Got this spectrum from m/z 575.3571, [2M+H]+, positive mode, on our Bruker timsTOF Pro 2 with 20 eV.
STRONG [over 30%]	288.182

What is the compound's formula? C15H21N5O. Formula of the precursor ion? C30H43N10O2+.
